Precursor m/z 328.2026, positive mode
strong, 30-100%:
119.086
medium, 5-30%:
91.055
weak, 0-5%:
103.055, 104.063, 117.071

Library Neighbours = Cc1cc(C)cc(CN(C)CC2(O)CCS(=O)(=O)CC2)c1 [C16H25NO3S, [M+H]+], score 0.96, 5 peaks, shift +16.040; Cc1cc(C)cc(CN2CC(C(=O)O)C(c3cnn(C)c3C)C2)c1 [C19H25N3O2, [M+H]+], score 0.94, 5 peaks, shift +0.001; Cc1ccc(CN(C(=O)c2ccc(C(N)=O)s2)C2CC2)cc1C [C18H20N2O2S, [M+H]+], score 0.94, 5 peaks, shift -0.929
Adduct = [M+H]+
Formula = C19H25N3O2
Smiles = Cc1cccc(C)c1CN1CC(C(=O)O)C(c2cnn(C)c2C)C1
Instrument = Bruker timsTOF Pro 2
Collision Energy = 40 eV
Ccs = 179.5
